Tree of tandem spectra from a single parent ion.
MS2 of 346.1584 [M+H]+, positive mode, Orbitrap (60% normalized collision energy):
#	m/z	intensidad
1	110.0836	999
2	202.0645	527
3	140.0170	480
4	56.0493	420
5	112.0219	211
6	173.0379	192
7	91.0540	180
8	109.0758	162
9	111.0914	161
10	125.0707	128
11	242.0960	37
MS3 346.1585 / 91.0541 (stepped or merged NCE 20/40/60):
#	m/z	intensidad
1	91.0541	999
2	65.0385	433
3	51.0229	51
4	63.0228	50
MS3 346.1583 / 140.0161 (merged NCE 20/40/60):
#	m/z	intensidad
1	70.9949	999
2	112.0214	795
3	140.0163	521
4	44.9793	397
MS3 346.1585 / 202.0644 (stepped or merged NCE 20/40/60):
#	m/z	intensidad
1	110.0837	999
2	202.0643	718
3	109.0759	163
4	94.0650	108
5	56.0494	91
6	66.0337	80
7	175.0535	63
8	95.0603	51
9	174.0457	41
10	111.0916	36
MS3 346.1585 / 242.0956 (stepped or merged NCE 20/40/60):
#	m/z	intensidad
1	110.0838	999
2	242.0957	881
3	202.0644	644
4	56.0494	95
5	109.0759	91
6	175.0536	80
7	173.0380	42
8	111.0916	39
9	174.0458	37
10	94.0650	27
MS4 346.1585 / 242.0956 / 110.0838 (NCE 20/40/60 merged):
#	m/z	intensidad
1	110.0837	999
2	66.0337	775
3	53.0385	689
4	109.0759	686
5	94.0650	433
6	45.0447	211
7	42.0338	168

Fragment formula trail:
C18H24N3O2S+, minus C11H17N3O2S gives C7H7+
C18H24N3O2S+, minus C12H18N2O gives C6H6NOS+
C18H24N3O2S+, minus C11H12 gives C7H12N3O2S+
C18H24N3O2S+, minus C8H8 gives C10H16N3O2S+, minus C4H6NO2S gives C6H10N2+
Empirical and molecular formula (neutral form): C18H23N3O2S. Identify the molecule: 6-phenyl-2-[(1,3,5-trimethyl-1H-pyrazol-4-yl)sulfonyl]-2-azaspiro[3.3]heptane. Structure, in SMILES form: Cc1nn(C)c(C)c1S(=O)(=O)N1CC2(CC(c3ccccc3)C2)C1.
